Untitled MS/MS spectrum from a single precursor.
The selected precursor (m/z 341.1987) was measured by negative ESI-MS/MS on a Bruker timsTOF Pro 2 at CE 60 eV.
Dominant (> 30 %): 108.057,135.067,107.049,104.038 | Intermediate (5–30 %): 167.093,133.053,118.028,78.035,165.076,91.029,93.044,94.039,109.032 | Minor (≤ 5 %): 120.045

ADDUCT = [M-H]-
FORMULA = C19H26N4O2
SMILES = COC1CN(Cc2ccccc2OC2CCCC2)CC1c1c[nH]nn1
